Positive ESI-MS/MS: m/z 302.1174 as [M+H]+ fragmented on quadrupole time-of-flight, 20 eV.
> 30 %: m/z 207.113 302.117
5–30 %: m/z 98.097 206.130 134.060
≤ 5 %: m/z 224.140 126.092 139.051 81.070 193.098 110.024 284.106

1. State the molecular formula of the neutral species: C12H19N3O4S
2. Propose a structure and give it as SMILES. Cc1cc(C(=O)N2CCCCC2CNS(C)(=O)=O)on1
